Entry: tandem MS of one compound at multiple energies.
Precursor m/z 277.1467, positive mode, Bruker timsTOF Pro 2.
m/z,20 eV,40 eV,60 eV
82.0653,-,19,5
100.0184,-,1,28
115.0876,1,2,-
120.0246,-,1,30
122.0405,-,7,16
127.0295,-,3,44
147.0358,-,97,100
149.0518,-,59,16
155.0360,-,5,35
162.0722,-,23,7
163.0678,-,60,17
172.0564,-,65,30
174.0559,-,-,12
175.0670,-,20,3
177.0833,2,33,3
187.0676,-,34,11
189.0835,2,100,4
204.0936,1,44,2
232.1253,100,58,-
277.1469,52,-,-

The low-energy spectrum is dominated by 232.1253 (C13H15FN3+), the high-energy spectrum by 147.0358 (C8H4FN2+).
{"adduct": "[M+H]+", "formula": "C14H17FN4O", "smiles": "N#Cc1c(F)cccc1N1CCCN(CC(N)=O)CC1"}
